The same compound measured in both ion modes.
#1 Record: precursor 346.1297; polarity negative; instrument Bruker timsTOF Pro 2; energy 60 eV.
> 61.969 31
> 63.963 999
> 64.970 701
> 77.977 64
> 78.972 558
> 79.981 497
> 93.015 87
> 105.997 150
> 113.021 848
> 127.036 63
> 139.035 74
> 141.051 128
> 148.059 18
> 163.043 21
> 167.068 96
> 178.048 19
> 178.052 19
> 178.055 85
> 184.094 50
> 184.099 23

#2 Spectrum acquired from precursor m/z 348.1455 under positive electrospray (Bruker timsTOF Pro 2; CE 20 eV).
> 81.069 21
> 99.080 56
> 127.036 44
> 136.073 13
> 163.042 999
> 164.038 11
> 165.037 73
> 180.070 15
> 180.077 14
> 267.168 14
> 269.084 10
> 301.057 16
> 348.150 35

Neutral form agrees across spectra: 347.1370 from 346.1297 as [M-H]-; 347.1382 from 348.1455 as [M+H]+.
Which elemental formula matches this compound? C16H23F2NO3S
Which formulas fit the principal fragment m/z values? from the [M+H]+ precursor, 163.042 C6H11O3S+, 127.036 C7H5F2+, 99.080 C6H11O+
Suggested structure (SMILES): CC(CCc1ccc(F)c(F)c1)NS(=O)(=O)CC1CCOCC1
